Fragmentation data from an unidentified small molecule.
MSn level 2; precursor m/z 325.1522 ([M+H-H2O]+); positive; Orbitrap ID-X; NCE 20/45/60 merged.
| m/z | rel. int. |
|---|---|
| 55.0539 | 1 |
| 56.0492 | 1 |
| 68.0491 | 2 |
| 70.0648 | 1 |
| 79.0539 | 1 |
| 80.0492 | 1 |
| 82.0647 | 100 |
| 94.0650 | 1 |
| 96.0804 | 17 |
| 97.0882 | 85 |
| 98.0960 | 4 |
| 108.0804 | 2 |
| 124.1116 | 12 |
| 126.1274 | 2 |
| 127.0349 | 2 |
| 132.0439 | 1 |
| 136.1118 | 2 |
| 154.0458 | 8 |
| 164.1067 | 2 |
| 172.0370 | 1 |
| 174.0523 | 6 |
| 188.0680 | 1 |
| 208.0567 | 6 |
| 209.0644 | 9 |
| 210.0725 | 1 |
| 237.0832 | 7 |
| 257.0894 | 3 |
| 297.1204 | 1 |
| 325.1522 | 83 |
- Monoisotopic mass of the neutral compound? 342.1555
- Give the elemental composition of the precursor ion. C17H20F3N2O+
- What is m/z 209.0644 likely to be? C11H9F2NO+
- Determine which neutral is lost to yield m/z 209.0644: C6H11FN
- Molecular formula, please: C17H21F3N2O2
- What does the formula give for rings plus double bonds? 7
- Best-matching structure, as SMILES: CC1(O)CCCN(C2CCN(c3ccccc3C(F)(F)F)C2=O)C1
